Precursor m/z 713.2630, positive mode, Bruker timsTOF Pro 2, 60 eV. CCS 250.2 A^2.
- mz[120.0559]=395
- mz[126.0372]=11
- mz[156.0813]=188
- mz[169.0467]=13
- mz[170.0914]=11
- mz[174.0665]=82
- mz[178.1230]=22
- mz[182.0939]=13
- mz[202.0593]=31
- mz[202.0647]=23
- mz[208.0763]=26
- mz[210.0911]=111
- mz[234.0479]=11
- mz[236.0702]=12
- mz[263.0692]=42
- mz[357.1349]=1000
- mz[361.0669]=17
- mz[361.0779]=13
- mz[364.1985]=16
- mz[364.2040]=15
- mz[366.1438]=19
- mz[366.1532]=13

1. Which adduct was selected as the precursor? [2M+H]+
2. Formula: C21H16N4O2
3. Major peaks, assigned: 357.1349 C21H17N4O2+; 156.0813 C11H10N+; 120.0559 C6H6N3+
4. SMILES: O=C1CC(c2nc(-c3cccnc3)no2)CN1c1cccc2ccccc12
